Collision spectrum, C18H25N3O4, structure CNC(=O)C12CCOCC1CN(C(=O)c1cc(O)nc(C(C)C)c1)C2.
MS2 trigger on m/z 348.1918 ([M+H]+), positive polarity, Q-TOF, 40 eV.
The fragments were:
164.0712,999[C9H10NO2+] 136.0761,338[C8H10NO+] 289.1557,263[C16H21N2O3+] 126.0919,253[C7H12NO+] 167.1186,143[C9H15N2O+] 93.0704,131[C7H9+] 91.0546,82[C7H7+] 108.0810,82[C7H10N+] 95.0498,61[C6H7O+] 271.1448,56[C16H19N2O2+] 138.0920,52[C8H12NO+] 205.0978,46[C11H13N2O2+]
Collision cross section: 189.1
